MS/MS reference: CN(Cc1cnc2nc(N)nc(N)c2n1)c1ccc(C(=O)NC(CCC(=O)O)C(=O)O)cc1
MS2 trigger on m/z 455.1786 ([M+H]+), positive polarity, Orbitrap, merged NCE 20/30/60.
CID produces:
m/z:133.0507 int:8;
m/z:134.0599 int:57 label:C8H8NO+;
m/z:148.0616 int:3 label:C6H6N5+;
m/z:160.0618 int:3 label:C7H6N5+;
m/z:175.0728 int:100 label:C7H7N6+;
m/z:176.0806 int:15 label:C7H8N6+;
m/z:177.0884 int:5 label:C7H9N6+;
m/z:308.1256 int:87 label:C15H14N7O+
